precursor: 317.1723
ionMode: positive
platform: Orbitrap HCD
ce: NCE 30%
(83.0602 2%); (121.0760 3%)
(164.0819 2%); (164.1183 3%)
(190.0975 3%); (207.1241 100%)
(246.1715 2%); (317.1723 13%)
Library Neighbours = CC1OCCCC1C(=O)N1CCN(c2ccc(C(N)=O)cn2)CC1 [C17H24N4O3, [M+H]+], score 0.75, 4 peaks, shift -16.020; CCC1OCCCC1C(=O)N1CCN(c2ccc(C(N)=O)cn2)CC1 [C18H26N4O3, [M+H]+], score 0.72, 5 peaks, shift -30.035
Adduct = [M+H]+
Candidate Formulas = C15H20N6O2 (+0.8 ppm), C10H23F3N6S (-2.1 ppm), C15H28N2OS2 (+2.3 ppm), C13H25N4O3P (-4.4 ppm); 15 CHNOPSFCl formulas within 5 ppm
Formula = C15H20N6O2
Smiles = CN1CC(NC(=O)c2nc(C3CC3)no2)C(c2cncn2C)C1
